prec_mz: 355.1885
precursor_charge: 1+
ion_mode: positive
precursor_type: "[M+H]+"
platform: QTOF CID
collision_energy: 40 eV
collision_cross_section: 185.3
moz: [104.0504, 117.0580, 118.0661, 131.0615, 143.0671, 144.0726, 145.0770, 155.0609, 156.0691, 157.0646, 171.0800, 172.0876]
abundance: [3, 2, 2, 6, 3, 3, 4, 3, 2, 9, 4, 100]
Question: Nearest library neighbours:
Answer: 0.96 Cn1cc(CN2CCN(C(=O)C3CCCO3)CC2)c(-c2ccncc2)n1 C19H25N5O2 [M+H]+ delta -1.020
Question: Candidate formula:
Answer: C18H22N6O2
Question: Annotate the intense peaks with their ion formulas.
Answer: 172.0876 C10H10N3+, 145.0770 C9H9N2+, 131.0615 C8H7N2+
Question: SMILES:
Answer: Cc1noc(C2CN(Cc3cn(C)nc3-c3ccncc3)CC(C)O2)n1
